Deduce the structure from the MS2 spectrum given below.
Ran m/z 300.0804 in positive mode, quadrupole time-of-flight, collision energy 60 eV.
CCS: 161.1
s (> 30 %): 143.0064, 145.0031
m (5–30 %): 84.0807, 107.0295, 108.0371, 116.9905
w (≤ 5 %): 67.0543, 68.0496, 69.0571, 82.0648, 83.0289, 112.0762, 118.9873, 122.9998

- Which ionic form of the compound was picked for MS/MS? [M+H]+
- Determine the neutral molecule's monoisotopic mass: 299.0724
- Which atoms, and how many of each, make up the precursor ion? C14H16ClFNO3+
- Top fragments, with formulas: 143.0064 C7H5ClF+, 108.0371 C7H5F+, 107.0295 C7H4F+, 84.0807 C5H10N+, 82.0648 C5H8N+
- Any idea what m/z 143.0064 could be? C7H5ClF+
- Assign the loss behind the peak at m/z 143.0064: C7H11NO3
- Write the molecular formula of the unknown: C14H15ClFNO3
- Degree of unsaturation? 7
- Identify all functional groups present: carboxylic acid, amide, benzene ring, pyrrolidine, aryl fluoride, aryl chloride
- Write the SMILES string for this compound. CC1(C(=O)O)CCN(C(=O)Cc2c(F)cccc2Cl)C1
